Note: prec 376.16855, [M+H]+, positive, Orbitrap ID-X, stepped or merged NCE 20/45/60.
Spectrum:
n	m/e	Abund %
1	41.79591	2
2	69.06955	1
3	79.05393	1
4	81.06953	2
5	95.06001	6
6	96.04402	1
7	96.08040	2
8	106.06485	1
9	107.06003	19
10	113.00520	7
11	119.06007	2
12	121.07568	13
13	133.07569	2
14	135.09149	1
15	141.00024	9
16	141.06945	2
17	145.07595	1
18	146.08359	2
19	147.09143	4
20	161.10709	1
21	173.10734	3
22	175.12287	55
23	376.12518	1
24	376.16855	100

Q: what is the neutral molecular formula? C19H25N3O3S
SMILES: CCOc1ccccc1S(=O)(=O)NCC1CCN(c2ccccn2)CC1
